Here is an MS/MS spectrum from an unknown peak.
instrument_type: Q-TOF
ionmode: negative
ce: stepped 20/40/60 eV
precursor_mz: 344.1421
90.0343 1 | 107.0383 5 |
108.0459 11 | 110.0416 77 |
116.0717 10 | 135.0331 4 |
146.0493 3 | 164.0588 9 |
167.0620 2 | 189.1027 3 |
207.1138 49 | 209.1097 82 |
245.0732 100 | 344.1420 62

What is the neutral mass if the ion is [M-H]-? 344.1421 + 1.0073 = 345.1494 Da.
Taking C18H20FN3O3 from the 59 candidates at 10 ppm (+1.5 ppm error, RDBE 10).
Main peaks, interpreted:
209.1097 C11H14FN2O-, loss of C7H5NO2
207.1138 C11H15N2O2-, loss of C7H4FNO
189.1027 C11H13N2O-, loss of C7H6FNO2
164.0588 C8H8N2O2-, loss of C10H11FNO
135.0331 C7H5NO2-, loss of C11H14FN2O
110.0416 C6H5FN-, loss of C12H14N2O3
108.0459 C6H6NO-, loss of C12H13FN2O2
Fragmentation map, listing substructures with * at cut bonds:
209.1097 *N(CC(=O)Nc1ccc(F)cc1)C(C)C
207.1138 *CN(C(=O)c1ccc(C)[nH]c1=O)C(C)C
189.1027 *c1ccc(NC(=O)CN(*)C(C)C)cc1
164.0588 *CN(*)C(=O)c1ccc(C)[nH]c1=O
Structure: Cc1ccc(C(=O)N(CC(=O)Nc2ccc(F)cc2)C(C)C)c(=O)[nH]1 (C18H20FN3O3).
